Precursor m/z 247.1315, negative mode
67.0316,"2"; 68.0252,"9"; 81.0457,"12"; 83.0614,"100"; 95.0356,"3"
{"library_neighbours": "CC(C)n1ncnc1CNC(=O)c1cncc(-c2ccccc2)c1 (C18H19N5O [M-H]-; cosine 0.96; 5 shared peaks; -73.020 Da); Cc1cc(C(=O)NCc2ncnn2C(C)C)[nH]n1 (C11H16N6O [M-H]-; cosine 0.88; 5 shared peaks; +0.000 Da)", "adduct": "[M-H]-", "neutral_mass": "248.1386", "formula": "C11H16N6O", "fragments": "83.0614 C4H7N2-; 81.0457 C4H5N2-; 68.0252 C2H2N3-", "groups": "amide, pyrazole", "name": "1-methyl-N-{[1-(propan-2-yl)-1H-1,2,4-triazol-5-yl]methyl}-1H-pyrazole-5-carboxamide", "smiles": "CC(C)n1ncnc1CNC(=O)c1ccnn1C", "instrument": "Bruker timsTOF Pro 2", "collision_energy": "60 eV", "ccs": "156.5"}
